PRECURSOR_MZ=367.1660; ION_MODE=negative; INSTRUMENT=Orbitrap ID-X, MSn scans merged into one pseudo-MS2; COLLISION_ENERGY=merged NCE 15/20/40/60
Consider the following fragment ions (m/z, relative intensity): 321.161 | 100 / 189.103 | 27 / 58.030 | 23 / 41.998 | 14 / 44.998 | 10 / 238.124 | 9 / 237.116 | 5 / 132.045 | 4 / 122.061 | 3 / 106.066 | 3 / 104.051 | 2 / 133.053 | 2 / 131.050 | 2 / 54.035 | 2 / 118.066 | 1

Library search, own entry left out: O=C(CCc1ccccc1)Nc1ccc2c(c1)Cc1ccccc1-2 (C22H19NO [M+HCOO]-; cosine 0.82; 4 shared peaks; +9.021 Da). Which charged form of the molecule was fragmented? [M+HCOO]-. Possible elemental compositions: C12H23F5N2O2 (-0.5 ppm), C20H22N2O2 (-1.0 ppm), C11H24FN6O2P (-1.4 ppm), C15H23ClN6 (+1.6 ppm), C15H25F3N2S (-3.9 ppm); 14 CHNOPSFCl formulas within 5 ppm. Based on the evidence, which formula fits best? C20H22N2O2. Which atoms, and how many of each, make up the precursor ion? C21H23N2O4-. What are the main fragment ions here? 321.161 C20H21N2O2-, 189.103 C11H13N2O-, 58.030 C2H4NO-. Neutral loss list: CH2O2 (formic acid from the adduct) to 321.161. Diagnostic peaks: 41.998 = cyanate. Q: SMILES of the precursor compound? O=C(CCc1ccccc1)Nc1ccc(CC(=O)NC2CC2)cc1.
